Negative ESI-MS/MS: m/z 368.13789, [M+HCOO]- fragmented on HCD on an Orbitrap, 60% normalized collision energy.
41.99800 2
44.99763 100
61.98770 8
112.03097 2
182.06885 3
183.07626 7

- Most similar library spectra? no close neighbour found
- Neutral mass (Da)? 323.1394
- Candidate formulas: C15H22N3O3P (-0.6 ppm), C14H18FN5O3 (+1.0 ppm), C13H25NO6S (-1.8 ppm), C14H26FNO2S2 (+2.4 ppm); 16 CHNOPSFCl formulas within 5 ppm
- From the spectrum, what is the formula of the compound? C14H18FN5O3
- Molecular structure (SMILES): O=C(NC1CCOCC1)N1CCN(c2ncc(F)cn2)C(=O)C1
